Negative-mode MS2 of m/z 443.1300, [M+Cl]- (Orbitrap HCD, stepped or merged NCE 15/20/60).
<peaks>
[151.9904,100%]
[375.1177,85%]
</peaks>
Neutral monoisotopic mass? 408.1605
Anyone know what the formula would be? C24H25ClN2O2
Peak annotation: 151.9904 C7H3ClNO-
So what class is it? Benzenoids / Naphthalenes
Translate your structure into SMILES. CC(C)(Cc1ccc2ccccc2c1)NCC(O)COc1cccc(Cl)c1C#N
